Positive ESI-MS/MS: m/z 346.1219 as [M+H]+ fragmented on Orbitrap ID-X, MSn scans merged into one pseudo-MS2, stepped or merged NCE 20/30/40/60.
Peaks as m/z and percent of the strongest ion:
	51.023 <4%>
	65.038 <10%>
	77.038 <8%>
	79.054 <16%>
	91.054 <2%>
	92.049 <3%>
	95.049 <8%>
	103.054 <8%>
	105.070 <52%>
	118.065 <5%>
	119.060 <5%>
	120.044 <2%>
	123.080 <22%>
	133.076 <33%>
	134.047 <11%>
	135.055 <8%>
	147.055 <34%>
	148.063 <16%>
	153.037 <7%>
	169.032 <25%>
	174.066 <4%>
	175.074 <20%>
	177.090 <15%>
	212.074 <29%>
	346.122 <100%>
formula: C17H19N3O3S
fragments: 212.074 C10H14NO2S+, 177.090 C9H11N3O+, 175.074 C9H9N3O+, 169.032 C8H9O2S+, 148.063 C8H8N2O+, 147.055 C8H7N2O+, 133.076 C8H9N2+, 105.070 C8H9+
smiles: o1cccc1-c1cnn(CCNS(=O)(=O)c2ccc(C)c(C)c2)c1
